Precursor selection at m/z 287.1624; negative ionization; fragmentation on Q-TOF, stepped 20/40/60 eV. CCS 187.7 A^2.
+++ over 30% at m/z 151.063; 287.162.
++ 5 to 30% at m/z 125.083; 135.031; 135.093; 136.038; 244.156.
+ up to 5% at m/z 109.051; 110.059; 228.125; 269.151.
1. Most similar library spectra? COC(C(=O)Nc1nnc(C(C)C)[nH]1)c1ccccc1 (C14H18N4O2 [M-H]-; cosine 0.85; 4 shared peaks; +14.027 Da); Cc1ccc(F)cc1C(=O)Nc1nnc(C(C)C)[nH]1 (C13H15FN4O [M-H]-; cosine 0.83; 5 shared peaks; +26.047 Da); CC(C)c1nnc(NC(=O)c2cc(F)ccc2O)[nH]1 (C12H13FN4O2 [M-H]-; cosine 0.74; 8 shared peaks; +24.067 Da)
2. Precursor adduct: [M-H]-
3. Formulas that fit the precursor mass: C14H20N6O (-0.6 ppm), C13H24N2O5 (+4.0 ppm), C18H24O3 (-10.0 ppm); 15 CHNOPSFCl formulas within 10 ppm
4. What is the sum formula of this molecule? C14H20N6O
5. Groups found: amide; pyrazole
6. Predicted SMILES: CC(C)c1nnc(NC(=O)c2n[nH]c3c2CCCCC3)[nH]1
